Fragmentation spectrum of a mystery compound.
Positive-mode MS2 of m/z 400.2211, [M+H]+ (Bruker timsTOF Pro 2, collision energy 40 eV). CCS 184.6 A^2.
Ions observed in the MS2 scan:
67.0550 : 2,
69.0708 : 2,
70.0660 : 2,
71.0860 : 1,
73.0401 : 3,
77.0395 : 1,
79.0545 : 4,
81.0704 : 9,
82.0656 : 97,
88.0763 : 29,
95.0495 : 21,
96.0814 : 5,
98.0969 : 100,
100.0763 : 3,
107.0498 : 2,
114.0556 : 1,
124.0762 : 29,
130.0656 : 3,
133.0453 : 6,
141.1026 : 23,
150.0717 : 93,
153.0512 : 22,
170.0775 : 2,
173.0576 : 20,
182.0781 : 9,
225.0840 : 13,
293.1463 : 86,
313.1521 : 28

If [M+H]+ is correct, the neutral compound is 400.2211 - 1.0073 = 399.2138 Da.
My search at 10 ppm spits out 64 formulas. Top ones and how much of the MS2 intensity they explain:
C20H28F3N3O2 +1.2 ppm, 100%
C18H25N9O2 +1.8 ppm, 100%
C17H30ClN7O2 -2.8 ppm, 97%
C23H27F2N3O +4.0 ppm, 100%
On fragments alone C20H28F3N3O2 and C18H25N9O2 are a draw. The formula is C20H28F3N3O2 (+1.2 ppm, RDBE 7).
With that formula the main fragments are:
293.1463 C16H19F2N2O+, loss of C4H10FNO
150.0717 C9H9FN+, loss of C11H20F2N2O2
124.0762 C7H10NO+, loss of C13H19F3N2O
98.0969 C6H12N+, loss of C14H17F3N2O2
82.0656 C5H8N+, loss of C15H21F3N2O2
Best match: CC(NC(=O)N1CCC(C)(N2CCOCC2)CC1)c1ccccc1C(F)(F)F [C20H28F3N3O2]
